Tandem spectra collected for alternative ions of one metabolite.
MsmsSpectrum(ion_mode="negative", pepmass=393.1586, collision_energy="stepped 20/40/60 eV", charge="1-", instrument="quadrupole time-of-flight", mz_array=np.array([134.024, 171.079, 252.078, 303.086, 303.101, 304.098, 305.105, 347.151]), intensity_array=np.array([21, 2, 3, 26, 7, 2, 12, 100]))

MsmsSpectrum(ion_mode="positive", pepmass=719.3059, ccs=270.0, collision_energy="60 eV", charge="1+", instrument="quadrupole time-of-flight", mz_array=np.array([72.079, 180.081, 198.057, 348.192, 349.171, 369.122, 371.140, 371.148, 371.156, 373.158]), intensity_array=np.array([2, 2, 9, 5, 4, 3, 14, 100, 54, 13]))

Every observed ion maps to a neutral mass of 348.1604 from 393.1586 as [M+HCOO]-, 348.1583 from 719.3059 as [2M+Na]+.
1. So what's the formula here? C20H20N4O2
2. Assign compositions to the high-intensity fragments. from the [2M+Na]+ precursor, 371.148 C20H20N4NaO2+
3. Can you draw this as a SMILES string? CC(C)Oc1cccc(NC(=O)c2cccc(Nc3ncccn3)c2)c1
4. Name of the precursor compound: N-[3-(propan-2-yloxy)phenyl]-3-[(pyrimidin-2-yl)amino]benzamide
